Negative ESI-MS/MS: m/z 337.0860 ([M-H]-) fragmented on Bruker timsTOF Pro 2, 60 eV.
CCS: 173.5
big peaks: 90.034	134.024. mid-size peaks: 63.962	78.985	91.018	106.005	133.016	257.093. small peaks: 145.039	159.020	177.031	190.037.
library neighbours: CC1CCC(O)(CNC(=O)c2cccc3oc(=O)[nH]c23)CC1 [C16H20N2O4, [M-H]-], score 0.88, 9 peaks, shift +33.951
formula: C15H18N2O5S
fragments: 134.024 C7H4NO2-, 90.034 C6H4N-, 78.985 CH3O2S-
smiles: CS(=O)(=O)C1(CNC(=O)c2cccc3oc(=O)[nH]c23)CCCC1
